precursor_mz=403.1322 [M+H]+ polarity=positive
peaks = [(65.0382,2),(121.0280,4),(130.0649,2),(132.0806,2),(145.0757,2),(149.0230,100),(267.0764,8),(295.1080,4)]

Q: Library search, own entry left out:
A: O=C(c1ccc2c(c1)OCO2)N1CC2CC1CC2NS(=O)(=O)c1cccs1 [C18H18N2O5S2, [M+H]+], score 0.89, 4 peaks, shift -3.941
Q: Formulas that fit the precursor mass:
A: C20H22N2O5S (0.0 ppm), C17H26ClF3O3S (+1.5 ppm), C13H22N8O3S2 (-1.8 ppm), C21H18N6OS (-3.4 ppm); 90 CHNOPSFCl formulas within 5 ppm
Q: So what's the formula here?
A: C20H22N2O5S
Q: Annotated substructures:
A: amide; aniline nitrogen; sulfonamide; benzene ring
Q: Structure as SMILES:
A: CCCS(=O)(=O)N1CCCc2ccc(NC(=O)c3ccc4c(c3)OCO4)cc21
Q: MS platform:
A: Orbitrap ID-X
Q: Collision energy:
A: 60% (normalized)
